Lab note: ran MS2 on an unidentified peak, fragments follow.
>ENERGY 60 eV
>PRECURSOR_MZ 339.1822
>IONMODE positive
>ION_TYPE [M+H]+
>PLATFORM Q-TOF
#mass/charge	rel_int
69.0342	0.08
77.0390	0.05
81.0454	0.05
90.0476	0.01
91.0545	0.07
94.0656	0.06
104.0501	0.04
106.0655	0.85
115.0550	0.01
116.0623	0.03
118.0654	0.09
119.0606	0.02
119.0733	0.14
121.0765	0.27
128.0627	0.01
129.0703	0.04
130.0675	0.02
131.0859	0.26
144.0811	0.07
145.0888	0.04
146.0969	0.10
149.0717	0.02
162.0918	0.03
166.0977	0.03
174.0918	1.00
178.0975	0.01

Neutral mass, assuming [M+H]+: 339.1822 - 1.0073 = 338.1749 Da.
How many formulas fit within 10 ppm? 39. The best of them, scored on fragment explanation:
C16H23FN4O3 -1.5 ppm, 96%
C19H22N4O2 +1.9 ppm, 95%
C12H19FN10O +6.5 ppm, 96%
C16H26N4O2S -8.1 ppm, 95%
Candidate C19H22N4O2 preferred (+1.9 ppm, RDBE 11); candidates such as C16H23FN4O3 achieve the same coverage only with more heteroatom kinds.
Here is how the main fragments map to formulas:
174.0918 C11H12NO+, loss of C8H11N3O
131.0859 C10H11+, loss of C9H12N4O2
121.0765 C7H9N2+, loss of C12H14N2O2
119.0733 C8H9N+, loss of C11H14N3O2
106.0655 C7H8N+, loss of C12H15N3O2
Fragments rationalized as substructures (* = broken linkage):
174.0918 *Cc1ccc(N2CCCC2=O)cc1
121.0765 *C1CCn2cncc2C1
106.0655 *NCc1ccc(*)cc1
With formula C19H22N4O2, the structure that explains the spectrum is O=C(NCc1ccc(N2CCCC2=O)cc1)C1CCn2cncc2C1.
Similar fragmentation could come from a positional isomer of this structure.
